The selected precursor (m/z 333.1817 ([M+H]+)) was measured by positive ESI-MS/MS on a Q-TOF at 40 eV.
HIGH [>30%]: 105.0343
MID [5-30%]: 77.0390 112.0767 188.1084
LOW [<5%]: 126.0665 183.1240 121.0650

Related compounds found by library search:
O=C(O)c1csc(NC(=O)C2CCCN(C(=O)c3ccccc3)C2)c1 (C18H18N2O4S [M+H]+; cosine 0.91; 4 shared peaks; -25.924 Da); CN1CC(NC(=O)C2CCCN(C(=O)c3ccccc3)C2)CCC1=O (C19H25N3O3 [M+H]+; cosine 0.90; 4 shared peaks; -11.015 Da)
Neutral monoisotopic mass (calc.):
332.1736
Which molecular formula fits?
C18H24N2O4
Formula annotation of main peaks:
188.1084 C12H14NO+, 126.0665 C7H10O2+, 112.0767 C6H10NO+, 105.0343 C7H5O+, 77.0390 C6H5+
Diagnostic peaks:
105.0343 = benzoyl, 77.0390 = phenyl
What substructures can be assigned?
carboxylic acid, amide, benzene ring, piperidine
Canonical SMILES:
CC(C)C(NC(=O)C1CCN(C(=O)c2ccccc2)CC1)C(=O)O
